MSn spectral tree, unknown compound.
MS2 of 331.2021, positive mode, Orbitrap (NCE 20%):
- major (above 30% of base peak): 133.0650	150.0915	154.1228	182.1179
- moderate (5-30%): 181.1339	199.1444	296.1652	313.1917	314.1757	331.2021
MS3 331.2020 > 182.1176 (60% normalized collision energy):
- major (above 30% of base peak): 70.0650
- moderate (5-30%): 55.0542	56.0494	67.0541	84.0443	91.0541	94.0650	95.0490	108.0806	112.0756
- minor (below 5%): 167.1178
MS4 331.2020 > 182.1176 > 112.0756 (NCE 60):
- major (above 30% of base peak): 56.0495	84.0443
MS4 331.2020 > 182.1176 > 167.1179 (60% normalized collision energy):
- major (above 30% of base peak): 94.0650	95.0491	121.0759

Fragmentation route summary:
C19H27N2O3+ -(C9H11NO)-> C10H16NO2+ -(C4H6O)-> C6H10NO+
ADDUCT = [M+H]+
FORMULA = C19H26N2O3
SMILES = C1c2ccccc2C(NC(=O)C2(N)C3CCCOC3C2(C)C)C1O
